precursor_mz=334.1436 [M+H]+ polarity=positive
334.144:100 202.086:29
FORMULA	C21H19NO3
RDBE	13
SMILES	Cc1ccc2nc(C)cc(C(=O)OC(C)C(=O)c3ccccc3)c2c1
INSTRUMENT	Orbitrap ID-X
COLLISION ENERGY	NCE 20%
